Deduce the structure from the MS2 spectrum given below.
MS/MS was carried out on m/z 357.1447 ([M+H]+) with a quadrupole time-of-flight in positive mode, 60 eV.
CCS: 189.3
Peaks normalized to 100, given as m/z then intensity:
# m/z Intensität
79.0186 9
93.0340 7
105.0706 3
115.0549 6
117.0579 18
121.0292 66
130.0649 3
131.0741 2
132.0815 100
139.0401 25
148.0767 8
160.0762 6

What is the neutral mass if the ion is [M+H]+? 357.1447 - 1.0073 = 356.1374 Da.
Candidates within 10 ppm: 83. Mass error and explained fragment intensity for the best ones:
C19H20N2O5 +0.6 ppm, 99%
C12H20N8O3S -1.4 ppm, 99%
C16H21FN2O6 -2.6 ppm, 99%
C14H21ClN6O3 +3.0 ppm, 99%
C13H21N6O4P +3.5 ppm, 99%
Tied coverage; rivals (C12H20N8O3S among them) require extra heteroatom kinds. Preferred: C19H20N2O5, +0.6 ppm, RDBE 11.
Fragment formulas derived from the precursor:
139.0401 C7H7O3+, loss of C12H14N2O2
132.0815 C9H10N+, loss of C10H11NO5
121.0292 C7H5O2+, loss of C12H16N2O3
117.0579 C8H7N+, loss of C11H14NO5
79.0186 C5H3O+, loss of C14H18N2O4
Matched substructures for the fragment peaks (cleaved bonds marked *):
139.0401 *Cc1cc(C(=O)O)c(C)o1
121.0292 *Cc1cc(C(*)=O)c(C)o1
79.0186 *c1cc(*)c(C)o1
Result: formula C19H20N2O5, SMILES Cc1oc(CNC(=O)CCN2C(=O)CCc3ccccc32)cc1C(=O)O
